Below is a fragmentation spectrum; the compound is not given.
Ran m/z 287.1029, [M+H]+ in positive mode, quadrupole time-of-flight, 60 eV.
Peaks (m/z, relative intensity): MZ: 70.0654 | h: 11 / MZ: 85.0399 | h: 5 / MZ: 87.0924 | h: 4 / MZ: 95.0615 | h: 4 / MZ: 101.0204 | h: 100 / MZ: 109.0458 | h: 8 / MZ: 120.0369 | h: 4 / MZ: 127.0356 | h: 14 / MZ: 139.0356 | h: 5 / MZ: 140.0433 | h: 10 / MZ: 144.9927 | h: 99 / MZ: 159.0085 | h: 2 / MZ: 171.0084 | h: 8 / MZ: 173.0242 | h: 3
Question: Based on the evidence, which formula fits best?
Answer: C13H16F2N2OS
Question: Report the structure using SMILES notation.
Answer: NC1CCN(C(=O)CCSc2cc(F)ccc2F)C1
Question: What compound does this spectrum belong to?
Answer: 1-[(3S)-3-aminopyrrolidin-1-yl]-3-[(2,5-difluorophenyl)sulfanyl]propan-1-one
